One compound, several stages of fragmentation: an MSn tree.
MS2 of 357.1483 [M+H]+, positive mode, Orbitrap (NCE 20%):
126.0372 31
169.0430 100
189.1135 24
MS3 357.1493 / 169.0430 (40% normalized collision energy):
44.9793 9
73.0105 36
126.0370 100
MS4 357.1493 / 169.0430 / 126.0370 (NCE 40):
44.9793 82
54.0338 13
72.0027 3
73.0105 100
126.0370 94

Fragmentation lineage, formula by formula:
C17H21N6OS+, minus C10H12N4 gives C7H9N2OS+, minus CHNO gives C6H8NS+
Formula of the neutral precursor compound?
C17H20N6OS
Proposed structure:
c1nc(N2CCN(C(=O)NC(C)c3nc(C)cs3)CC2)ccc1C#N
Any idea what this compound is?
4-(5-cyanopyridin-2-yl)-N-[1-(4-methyl-1,3-thiazol-2-yl)ethyl]piperazine-1-carboxamide
